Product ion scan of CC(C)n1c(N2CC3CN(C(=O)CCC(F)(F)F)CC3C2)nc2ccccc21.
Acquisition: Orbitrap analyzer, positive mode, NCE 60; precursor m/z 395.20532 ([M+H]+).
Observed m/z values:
353.15848 100 C17H20F3N4O+
229.14516 62 C13H17N4+
152.06799 12 C6H9F3N+
146.07115 11 C8H8N3+
119.06044 7 C7H7N2+
134.07138 6
96.08068 6 C6H10N+
227.12929 5 C13H15N4+
